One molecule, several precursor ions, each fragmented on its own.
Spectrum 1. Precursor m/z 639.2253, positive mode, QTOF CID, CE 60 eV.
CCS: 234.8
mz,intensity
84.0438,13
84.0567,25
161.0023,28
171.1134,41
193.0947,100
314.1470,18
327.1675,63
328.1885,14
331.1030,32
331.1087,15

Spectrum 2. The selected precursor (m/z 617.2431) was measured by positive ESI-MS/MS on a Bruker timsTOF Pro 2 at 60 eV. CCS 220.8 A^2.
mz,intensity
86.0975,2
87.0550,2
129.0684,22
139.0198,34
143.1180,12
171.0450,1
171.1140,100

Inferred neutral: 308.1180 from 639.2253 as [2M+Na]+, 308.1179 from 617.2431 as [2M+H]+
Which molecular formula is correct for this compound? C15H17FN2O4. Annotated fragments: from the [2M+Na]+ precursor, 193.0947 C8H14N2NaO2+, 171.1134 C8H15N2O2+, 84.0438 C4H6NO+. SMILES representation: CCCN(C(=O)c1c(O)cccc1F)C1CC(=O)N(C)C1=O.
